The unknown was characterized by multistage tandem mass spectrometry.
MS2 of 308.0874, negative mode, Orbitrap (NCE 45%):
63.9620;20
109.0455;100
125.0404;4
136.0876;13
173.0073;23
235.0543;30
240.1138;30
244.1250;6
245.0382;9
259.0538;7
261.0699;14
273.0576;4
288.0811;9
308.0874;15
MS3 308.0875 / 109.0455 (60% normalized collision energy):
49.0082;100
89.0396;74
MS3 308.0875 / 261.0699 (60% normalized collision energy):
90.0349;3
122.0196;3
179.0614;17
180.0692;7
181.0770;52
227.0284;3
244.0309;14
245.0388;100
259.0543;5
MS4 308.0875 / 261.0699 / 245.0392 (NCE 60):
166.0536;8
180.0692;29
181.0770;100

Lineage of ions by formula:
C14H15FN3O2S-, minus C7H9N3O2S gives C7H6F-
C14H15FN3O2S-, minus CH2FN gives C13H13N2O2S-, minus CH4 gives C12H9N2O2S-
Q: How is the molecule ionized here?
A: [M-H]-
Q: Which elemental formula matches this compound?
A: C14H16FN3O2S
Q: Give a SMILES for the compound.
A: Cc1ccc(S(=O)(=O)Nc2c3c(nn2C)CCC3)c(F)c1
